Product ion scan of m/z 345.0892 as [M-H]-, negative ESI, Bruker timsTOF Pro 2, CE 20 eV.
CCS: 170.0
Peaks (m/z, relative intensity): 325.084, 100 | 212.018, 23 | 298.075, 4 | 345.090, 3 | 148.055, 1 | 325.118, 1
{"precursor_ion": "C15H16F3N2O2S-", "formula": "C15H17F3N2O2S", "smiles": "CN(C(C)(C#N)C1CC1)S(=O)(=O)c1ccc(CC(F)(F)F)cc1"}
